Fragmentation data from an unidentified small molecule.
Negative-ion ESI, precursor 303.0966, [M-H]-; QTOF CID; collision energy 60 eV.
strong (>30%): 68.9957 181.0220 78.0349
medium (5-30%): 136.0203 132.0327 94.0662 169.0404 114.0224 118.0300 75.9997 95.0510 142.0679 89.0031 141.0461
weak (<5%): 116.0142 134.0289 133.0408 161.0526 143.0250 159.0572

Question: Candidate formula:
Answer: C13H15F3N2O3
Question: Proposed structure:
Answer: CCC(C)C(NC(=O)c1ccnc(C(=O)O)c1)C(F)(F)F
